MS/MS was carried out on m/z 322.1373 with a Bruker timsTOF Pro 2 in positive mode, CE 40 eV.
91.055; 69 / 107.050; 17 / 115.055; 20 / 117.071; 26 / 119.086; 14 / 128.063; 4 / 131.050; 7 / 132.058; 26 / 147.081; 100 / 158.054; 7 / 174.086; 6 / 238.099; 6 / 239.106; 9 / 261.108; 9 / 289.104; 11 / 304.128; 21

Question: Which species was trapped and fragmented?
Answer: [M+H]+
Question: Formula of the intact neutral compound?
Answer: C16H17F2N3O2
Question: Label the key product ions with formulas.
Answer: 304.128 C16H16F2N3O+, 289.104 C15H13F2N3O+, 174.086 C7H10F2N3+, 158.054 C6H6F2N3+
Question: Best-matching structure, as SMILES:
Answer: FC(F)Cn1ccc(NC(=O)C2(c3cccc(OC)c3)CC2)n1
